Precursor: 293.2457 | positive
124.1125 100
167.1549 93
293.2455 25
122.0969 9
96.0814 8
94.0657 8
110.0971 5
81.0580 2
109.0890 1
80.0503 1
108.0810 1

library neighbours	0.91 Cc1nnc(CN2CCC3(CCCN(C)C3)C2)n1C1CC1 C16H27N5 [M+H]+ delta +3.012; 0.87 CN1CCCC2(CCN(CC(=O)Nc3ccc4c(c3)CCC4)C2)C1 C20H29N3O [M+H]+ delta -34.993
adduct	[M+H]+
formula	C15H28N6
fragments	167.1549 C10H19N2+, 124.1125 C8H14N+, 122.0969 C8H12N+, 110.0971 C7H12N+, 96.0814 C6H10N+, 94.0657 C6H8N+
groups	tertiary amine; piperidine; pyrrolidine
smiles	CCCCn1nnnc1CN1CCC2(CCCN(C)C2)C1
instrument	Bruker timsTOF Pro 2
collision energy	stepped 20/40/60 eV
ccs	172.9
